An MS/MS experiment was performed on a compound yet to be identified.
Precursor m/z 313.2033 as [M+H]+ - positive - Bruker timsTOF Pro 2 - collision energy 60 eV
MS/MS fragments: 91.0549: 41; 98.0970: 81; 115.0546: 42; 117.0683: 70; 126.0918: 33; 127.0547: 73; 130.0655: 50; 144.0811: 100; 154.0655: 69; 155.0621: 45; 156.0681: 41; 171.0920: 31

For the [M+H]+ case the neutral comes to 313.2033 - 1.0073 = 312.1960 Da.
With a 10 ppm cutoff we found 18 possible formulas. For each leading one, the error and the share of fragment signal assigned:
C18H24N4O +3.2 ppm, 83%
C8H22F2N10O +4.5 ppm, 71%
C11H21FN10 +8.2 ppm, 53%
Result: C18H24N4O explains the most MS/MS signal at +3.2 ppm, RDBE 9.
Explained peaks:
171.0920 C11H11N2+, loss of C7H14N2O
156.0681 C10H8N2+, loss of C8H17N2O
155.0621 C10H7N2+, loss of C8H18N2O
154.0655 C11H8N+, loss of C7H17N3O
126.0918 C7H12NO+, loss of C11H13N3
98.0970 C6H12N+, loss of C12H13N3O
91.0549 C7H7+, loss of C11H18N4O
For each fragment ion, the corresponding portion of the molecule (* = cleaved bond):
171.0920 *Cc1c[nH]nc1-c1ccc(C)cc1
156.0681 *c1c[nH]nc1-c1ccc(C)cc1
155.0621 *c1c[nH]nc1-c1ccc(C)cc1
98.0970 *C1CCC(C)N(*)C1
The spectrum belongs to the C18H24N4O compound Cc1ccc(-c2n[nH]cc2CN2CC(C(N)=O)CCC2C)cc1.
